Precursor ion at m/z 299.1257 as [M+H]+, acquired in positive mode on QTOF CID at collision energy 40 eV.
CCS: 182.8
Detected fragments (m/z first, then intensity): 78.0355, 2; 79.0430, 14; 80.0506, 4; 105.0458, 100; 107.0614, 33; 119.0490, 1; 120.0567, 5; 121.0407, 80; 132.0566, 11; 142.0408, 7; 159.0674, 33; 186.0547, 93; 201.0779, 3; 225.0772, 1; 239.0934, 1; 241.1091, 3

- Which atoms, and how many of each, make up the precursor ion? C14H15N6O2+
- What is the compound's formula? C14H14N6O2
- What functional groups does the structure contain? pyridine
- Structural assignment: CC1(Cn2cc(-c3nc(-c4ccncc4)no3)nn2)COC1
